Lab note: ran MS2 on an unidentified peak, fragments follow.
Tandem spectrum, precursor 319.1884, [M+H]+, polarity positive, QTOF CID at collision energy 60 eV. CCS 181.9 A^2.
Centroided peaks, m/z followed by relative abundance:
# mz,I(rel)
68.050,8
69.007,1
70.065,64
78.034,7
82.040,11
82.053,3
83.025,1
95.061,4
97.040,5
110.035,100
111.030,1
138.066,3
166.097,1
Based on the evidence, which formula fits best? C15H22N6O2. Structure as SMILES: Cc1nc(C2CCCN2C(=O)Nc2cnn(CC(C)C)c2)no1. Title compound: 2-(5-methyl-1,2,4-oxadiazol-3-yl)-N-[1-(2-methylpropyl)-1H-pyrazol-4-yl]pyrrolidine-1-carboxamide.
